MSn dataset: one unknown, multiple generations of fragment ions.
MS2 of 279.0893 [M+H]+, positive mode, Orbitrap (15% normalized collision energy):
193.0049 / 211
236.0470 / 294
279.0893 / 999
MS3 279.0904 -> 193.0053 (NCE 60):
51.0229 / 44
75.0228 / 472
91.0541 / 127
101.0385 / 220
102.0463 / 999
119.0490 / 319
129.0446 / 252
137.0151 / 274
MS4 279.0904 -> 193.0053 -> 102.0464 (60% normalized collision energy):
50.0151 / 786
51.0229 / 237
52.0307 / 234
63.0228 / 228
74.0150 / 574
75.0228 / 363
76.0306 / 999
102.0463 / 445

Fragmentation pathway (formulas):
C14H16ClN2O2+ -(C4H10N2)-> C10H6ClO2+ -(C2ClO2)-> C8H6+
1. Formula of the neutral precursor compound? C14H15ClN2O2
2. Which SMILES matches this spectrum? Cc1c(C(=O)N2CCNCC2)oc2c(Cl)cccc12
